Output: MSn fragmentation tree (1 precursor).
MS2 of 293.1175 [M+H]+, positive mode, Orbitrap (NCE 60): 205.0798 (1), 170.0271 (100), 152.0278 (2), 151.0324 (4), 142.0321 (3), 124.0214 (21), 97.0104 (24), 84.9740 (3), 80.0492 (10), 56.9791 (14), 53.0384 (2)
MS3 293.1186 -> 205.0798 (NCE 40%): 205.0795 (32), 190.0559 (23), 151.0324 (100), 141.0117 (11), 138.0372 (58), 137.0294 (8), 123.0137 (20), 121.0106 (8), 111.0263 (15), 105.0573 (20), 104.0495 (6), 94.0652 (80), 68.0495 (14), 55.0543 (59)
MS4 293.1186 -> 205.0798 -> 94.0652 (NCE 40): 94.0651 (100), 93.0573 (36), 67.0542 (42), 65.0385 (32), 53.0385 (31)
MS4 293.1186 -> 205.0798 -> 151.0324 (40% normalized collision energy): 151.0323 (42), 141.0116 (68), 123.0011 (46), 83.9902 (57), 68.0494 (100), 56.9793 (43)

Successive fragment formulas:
C12H17N6OS+ -(CH4N4O)-> C11H13N2S+ -(C4H6)-> C7H7N2S+
Formula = C12H16N6OS
Smiles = O=C(NC(c1nn[nH]n1)C(C)C)c1csc(C2CC2)n1
